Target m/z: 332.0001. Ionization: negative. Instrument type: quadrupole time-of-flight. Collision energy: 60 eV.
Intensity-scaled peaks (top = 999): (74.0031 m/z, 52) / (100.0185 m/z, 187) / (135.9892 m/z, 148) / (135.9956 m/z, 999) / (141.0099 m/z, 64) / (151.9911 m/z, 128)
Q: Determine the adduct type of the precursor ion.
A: [M-H]-
Q: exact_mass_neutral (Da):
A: 333.0072
Q: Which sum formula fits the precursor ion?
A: C15H8Cl2N3O2-
Q: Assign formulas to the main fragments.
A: 151.9911 C7H3ClNO-, 141.0099 C8HN2O-, 135.9956 C7H3ClN-, 100.0185 C7H2N-
Q: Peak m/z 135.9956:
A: C7H3ClN-
Q: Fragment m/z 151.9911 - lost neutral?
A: C8H5ClN2O
Q: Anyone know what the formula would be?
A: C15H9Cl2N3O2
Q: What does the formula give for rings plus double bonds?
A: 12
Q: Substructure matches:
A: amide; nitrile; benzene ring; aryl chloride
Q: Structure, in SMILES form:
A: C(#N)c1cc(C(=O)Nc2ccc(C(N)=O)c(Cl)c2)ccc1Cl
